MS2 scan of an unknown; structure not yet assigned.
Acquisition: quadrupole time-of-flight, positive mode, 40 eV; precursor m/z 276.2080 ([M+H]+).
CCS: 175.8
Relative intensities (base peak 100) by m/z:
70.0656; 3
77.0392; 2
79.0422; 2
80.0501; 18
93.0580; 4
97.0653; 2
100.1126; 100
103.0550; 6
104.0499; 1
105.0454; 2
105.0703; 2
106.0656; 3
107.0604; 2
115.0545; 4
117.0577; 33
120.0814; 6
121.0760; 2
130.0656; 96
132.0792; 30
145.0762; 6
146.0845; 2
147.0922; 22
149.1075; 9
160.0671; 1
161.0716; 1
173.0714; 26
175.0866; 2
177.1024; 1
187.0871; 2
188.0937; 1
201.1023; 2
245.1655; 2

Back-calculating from [M+H]+, 276.2080 - 1.0073 yields a neutral mass of 275.2007 Da.
Mass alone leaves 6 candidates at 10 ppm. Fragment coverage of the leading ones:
C13H26FN3O2 -0.7 ppm, 27%
C16H25N3O +3.5 ppm, 84%
C13H29N3OS -8.8 ppm, 27%
C9H22FN9 +9.1 ppm, 41%
Taking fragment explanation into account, C16H25N3O ranks highest (+3.5 ppm; RDBE 6).
Proposed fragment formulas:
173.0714 C10H9N2O+, loss of C6H17N
149.1075 C9H13N2+, loss of C7H13NO
147.0922 C9H11N2+, loss of C7H15NO
130.0656 C9H8N+, loss of C7H18N2O
120.0814 C8H10N+, loss of C8H16N2O
117.0577 C8H7N+, loss of C8H19N2O
103.0550 C8H7+, loss of C8H19N3O
100.1126 C6H14N+, loss of C10H12N2O
80.0501 C5H6N+, loss of C11H20N2O
Structural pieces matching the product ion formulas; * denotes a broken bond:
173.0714 *C(=O)NC(c1ccncc1)C1CC1
149.1075 *NC(c1ccncc1)C1CC1
147.0922 *NC(c1ccncc1)C1CC1
130.0656 *C(c1ccncc1)C1CC1
Confirmed: CNC(CC(C)C)C(=O)NC(c1ccncc1)C1CC1 (C16H25N3O).
Isomers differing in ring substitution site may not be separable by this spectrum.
